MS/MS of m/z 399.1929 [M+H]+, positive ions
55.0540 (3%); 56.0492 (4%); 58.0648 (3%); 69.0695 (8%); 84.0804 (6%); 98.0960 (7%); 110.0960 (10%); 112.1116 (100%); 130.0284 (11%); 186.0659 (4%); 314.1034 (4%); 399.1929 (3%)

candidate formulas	C23H22N6O (+0.3 ppm), C15H24ClFN10 (-0.4 ppm), C21H32FO2PS (+2.9 ppm); 46 CHNOPSFCl formulas within 5 ppm
formula	C23H22N6O
fragments	314.1034 C18H12N5O+, 130.0284 C8H4NO+, 112.1116 C7H14N+, 110.0960 C7H12N+, 98.0960 C6H12N+, 84.0804 C5H10N+, 69.0695 C5H9+, 56.0492 C3H6N+
smiles	N#Cc1ccc(-c2nc(-c3ccc4c(c3)ncn4CCN3CCCCC3)no2)cc1
name	4-(3-{1-[2-(PIPERIDIN-1-YL)ETHYL]-1H-1,3-BENZODIAZOL-5-YL}-1,2,4-OXADIAZOL-5-YL)BENZONITRILE
instrument	Orbitrap ID-X
collision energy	NCE 45
